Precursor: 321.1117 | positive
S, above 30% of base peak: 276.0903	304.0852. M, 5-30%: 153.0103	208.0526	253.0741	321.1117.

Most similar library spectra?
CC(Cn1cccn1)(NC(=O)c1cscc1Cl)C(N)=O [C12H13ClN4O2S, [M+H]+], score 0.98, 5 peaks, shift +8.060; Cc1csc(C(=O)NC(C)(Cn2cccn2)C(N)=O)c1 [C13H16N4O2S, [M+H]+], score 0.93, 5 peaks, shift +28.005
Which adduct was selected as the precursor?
[M+H]+
Mass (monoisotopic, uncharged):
320.1040
What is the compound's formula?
C15H17ClN4O2
Annotate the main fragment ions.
304.0852 C15H15ClN3O2+, 276.0903 C14H15ClN3O+, 253.0741 C12H14ClN2O2+, 208.0526 C11H11ClNO+, 153.0103 C8H6ClO+
From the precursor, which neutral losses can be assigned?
H3N (ammonia) to 304.0852, CH3NO (formamide (or NH3 + CO)) to 276.0903
What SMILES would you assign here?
Cc1cc(C(=O)NC(C)(Cn2cccn2)C(N)=O)ccc1Cl
Instrument:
Orbitrap ID-X
Which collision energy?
NCE 15%
